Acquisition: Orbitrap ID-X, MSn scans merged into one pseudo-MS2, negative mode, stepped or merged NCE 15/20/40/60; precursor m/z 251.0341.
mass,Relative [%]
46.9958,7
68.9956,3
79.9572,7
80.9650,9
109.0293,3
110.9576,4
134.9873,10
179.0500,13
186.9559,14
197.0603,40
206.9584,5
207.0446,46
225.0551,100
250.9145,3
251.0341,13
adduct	[M-H]-
candidate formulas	C10H9ClN4O2 (-0.1 ppm), C10H17ClOS2 (+1.8 ppm), C15H8O4 (-3.5 ppm), C7H10ClFN4O3 (-4.6 ppm); 18 CHNOPSFCl formulas within 5 ppm
formula	C15H8O4
smiles	O=C(O)c1ccc2c(c1)C(=O)c1ccccc1C2=O
name	Anthraquinone-2-carboxylic acid
main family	Bignoniaceae
